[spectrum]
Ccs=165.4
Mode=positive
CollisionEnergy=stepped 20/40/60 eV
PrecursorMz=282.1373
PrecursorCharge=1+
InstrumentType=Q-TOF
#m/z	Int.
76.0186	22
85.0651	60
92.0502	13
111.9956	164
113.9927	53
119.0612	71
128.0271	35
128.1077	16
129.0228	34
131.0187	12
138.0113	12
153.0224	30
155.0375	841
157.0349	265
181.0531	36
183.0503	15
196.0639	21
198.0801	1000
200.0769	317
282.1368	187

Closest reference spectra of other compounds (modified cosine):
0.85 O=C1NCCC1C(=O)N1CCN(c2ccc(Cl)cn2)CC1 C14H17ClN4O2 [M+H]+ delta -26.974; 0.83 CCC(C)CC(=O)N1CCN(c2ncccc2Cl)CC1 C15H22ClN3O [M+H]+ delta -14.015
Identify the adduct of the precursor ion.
[M+H]+
MolecularFormula:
C14H20ClN3O
Fragmentation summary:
198.0801 C9H13ClN3+, 155.0375 C7H8ClN2+, 111.9956 C5H3ClN+
Anyone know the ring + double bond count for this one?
6
Structure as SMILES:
CCCCC(=O)N1CCN(c2ccc(Cl)cn2)CC1
